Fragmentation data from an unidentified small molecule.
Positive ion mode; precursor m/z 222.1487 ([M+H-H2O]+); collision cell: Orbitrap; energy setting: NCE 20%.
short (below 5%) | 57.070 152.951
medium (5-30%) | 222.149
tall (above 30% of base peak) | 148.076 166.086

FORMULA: C13H21NO3
SMILES: CC(C)(C)NCC(O)c1ccc(O)c(CO)c1
NAME: Salbutamol
